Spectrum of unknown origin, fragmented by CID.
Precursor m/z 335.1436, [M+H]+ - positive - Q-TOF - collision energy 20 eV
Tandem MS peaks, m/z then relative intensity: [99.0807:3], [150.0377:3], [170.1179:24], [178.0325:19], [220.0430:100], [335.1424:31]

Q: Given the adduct [M+H]+, what is the neutral mass? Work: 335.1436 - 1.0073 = 334.1363 Da.
With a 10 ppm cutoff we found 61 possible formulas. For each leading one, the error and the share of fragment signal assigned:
C10H22N8OS2 +1.6 ppm, 87%
C8H24FN6O3PS +3.3 ppm, 98%
C11H21F3N2O6 +3.4 ppm, 82%
C17H22N2O3S +3.6 ppm, 100%
Equal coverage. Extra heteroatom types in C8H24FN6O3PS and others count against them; C17H22N2O3S stands (+3.6 ppm, RDBE 8).
Explained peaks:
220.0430 C11H10NO2S+, loss of C6H13NO
178.0325 C9H8NOS+, loss of C8H15NO2
170.1179 C9H16NO2+, loss of C8H7NOS
99.0807 C6H11O+, loss of C11H12N2O2S
What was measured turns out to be CC(NC(=O)CCN1C(=O)CSc2ccccc21)C1CCCO1, i.e. C17H22N2O3S.
